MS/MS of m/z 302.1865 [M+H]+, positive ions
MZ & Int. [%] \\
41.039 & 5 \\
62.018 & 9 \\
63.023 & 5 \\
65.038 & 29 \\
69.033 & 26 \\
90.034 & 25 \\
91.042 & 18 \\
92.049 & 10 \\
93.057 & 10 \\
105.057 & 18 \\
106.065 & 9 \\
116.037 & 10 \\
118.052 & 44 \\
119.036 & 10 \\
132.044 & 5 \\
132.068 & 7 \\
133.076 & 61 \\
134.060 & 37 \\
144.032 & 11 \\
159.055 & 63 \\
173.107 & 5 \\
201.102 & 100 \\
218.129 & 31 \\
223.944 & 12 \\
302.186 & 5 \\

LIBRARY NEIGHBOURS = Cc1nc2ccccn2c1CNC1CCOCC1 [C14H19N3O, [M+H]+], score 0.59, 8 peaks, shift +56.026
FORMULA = C17H23N3O2
PRECURSOR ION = C17H24N3O2+
FRAGMENTS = 201.102 C12H13N2O+; 159.055 C9H7N2O+; 133.076 C8H9N2+
SMILES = c1(NC(=O)C2CC2)cccc(C(C)=NNC(=O)CCCC)c1
INSTRUMENT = Orbitrap ID-X, MSn scans merged into one pseudo-MS2
COLLISION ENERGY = stepped or merged NCE 20/30/40/60
